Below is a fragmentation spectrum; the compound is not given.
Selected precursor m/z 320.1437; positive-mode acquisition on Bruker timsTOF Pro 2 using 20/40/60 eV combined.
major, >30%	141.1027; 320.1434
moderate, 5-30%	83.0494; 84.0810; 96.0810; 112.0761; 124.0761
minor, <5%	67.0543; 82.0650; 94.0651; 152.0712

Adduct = [M+H]+
Neutral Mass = 319.1354
Formula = C16H21N3O2S
Rdbe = 8
Groups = amide, tertiary amine, thioether, benzene ring, pyrrolidine
Smiles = O=C(N)C1CN(CC(=O)N2CCSc3ccccc32)CC1C
Name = (3S,4S)-1-[2-(3,4-dihydro-2H-1,4-benzothiazin-4-yl)-2-oxoethyl]-4-methylpyrrolidine-3-carboxamide
